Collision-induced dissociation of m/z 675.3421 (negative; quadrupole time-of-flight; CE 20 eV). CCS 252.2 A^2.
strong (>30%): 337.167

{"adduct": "[2M-H]-", "formula": "C19H22N4O2", "fragments": "337.167 C19H21N4O2-"}
